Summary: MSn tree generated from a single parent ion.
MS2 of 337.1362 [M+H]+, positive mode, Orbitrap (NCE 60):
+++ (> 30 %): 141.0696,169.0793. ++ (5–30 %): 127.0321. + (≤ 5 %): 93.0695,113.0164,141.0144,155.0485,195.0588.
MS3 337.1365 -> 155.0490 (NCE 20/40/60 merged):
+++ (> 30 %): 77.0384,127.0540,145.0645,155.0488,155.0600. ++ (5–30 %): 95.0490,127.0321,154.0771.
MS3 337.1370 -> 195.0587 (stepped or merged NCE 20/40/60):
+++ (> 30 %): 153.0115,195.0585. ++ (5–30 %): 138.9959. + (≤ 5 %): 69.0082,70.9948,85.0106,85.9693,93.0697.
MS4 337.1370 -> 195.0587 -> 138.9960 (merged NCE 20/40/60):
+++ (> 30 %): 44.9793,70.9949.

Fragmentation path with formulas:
C20H21N2OS+ -(C11H10)-> C9H11N2OS+ -(C4H8)-> C5H3N2OS+
formula: C20H20N2OS
smiles: CC1CCc2nc(NC(=O)Cc3cccc4ccccc34)sc2C1
